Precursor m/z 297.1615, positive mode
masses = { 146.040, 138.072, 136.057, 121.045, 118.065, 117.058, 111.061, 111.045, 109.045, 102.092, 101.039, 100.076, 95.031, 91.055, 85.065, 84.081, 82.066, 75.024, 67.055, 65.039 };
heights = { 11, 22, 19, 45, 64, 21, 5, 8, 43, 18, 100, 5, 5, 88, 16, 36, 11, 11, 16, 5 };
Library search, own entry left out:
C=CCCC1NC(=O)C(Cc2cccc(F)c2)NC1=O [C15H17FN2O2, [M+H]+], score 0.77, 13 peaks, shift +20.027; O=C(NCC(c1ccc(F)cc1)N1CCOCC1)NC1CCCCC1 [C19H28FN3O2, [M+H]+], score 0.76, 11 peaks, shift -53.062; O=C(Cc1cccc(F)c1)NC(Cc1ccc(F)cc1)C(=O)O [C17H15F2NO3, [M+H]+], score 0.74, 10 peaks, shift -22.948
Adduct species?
[M+H]+
Mass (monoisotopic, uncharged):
296.1536
Candidate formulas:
C8H21FN8OS (-0.3 ppm), C15H21FN2O3 (+2.0 ppm), C11H20N8S (+3.6 ppm), C14H26ClFO3 (-4.1 ppm), C8H24N8S2 (-7.8 ppm); 24 CHNOPSFCl formulas within 10 ppm
Formula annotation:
C15H21FN2O3
What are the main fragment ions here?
138.072 C8H9FN+, 121.045 C8H6F+, 118.065 C8H8N+, 117.058 C8H7N+, 109.045 C7H6F+, 101.039 C8H5+, 91.055 C7H7+, 84.081 C5H10N+
Notable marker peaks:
109.045 = fluorobenzyl; 91.055 = benzyl/tropylium
Structure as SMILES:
COC(CNC(=O)N1CCCC1CO)c1ccc(F)cc1
MS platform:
Bruker timsTOF Pro 2
Collision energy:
60 eV
CCS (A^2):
168.4
